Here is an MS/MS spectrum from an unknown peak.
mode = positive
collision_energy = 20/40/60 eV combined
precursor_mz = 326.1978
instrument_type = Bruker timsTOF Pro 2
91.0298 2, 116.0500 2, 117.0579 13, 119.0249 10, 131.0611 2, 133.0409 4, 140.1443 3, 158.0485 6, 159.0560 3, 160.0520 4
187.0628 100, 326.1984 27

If [M+H]+ is correct, the neutral compound is 326.1978 - 1.0073 = 325.1905 Da.
Mass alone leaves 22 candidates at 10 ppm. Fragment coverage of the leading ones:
C10H25ClFN9 -0.1 ppm, 92%
C18H23N5O +0.8 ppm, 100%
C15H32FNOS2 -1.3 ppm, 73%
C14H28FNO6 +1.4 ppm, 69%
C18H31NS2 +2.2 ppm, 78%
C18H23N5O was retained as the molecular formula: +0.8 ppm, RDBE 10, best fragment agreement.
My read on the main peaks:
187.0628 C9H7N4O+, loss of C9H17N
133.0409 C7H5N2O+, loss of C11H19N3
119.0249 C6H3N2O+, loss of C12H21N3
117.0579 C8H7N+, loss of C10H17N4O
Candidate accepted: CC(C)C1N(C(=O)Nc2ccc(-n3cccn3)nc2)CC12CCC2, C18H23N5O.
